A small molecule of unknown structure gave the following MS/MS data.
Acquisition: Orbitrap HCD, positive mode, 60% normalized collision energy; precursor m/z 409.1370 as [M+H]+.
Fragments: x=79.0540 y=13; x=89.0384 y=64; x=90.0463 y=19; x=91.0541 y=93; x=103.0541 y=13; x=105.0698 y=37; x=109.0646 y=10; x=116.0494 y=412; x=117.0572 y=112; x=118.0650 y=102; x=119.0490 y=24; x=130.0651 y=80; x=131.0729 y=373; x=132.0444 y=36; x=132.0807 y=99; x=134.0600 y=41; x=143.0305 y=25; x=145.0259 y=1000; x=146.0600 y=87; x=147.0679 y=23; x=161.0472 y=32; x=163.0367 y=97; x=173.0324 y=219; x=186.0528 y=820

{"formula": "C20H19F3N2O4", "smiles": "CON=C(C(=O)OC)c1ccccc1CON=C(C)c1cccc(C(F)(F)F)c1", "name": "Trifloxystrobin"}
